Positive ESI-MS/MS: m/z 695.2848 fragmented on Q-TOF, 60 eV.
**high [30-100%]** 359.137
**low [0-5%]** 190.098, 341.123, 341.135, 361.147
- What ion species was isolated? [2M+Na]+
- What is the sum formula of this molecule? C20H20N2O3
- Rings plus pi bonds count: 12
